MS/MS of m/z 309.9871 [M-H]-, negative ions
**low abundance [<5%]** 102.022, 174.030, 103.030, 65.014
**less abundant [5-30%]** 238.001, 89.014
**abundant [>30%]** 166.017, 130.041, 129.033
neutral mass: 310.9945
candidate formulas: C10H6N3O7P (+0.1 ppm), C11H6ClN3O6 (-0.4 ppm), C13H11ClNO2PS (+2.3 ppm), C6H9ClF3N3O4S (-3.4 ppm); 33 CHNOPSFCl formulas within 5 ppm
formula: C11H6ClN3O6
fragments: 238.001 C9H5ClN3O3-, 166.017 C7H5ClN3-, 130.041 C7H4N3-, 129.033 C7H3N3-
class: Amino acids, peptides, and analogues
name: Lodoxamide
smiles: N#Cc1cc(NC(=O)C(=O)O)c(Cl)c(NC(=O)C(=O)O)c1
instrument: Orbitrap ID-X, MSn scans merged into one pseudo-MS2
collision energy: NCE 15/20/40/60 merged
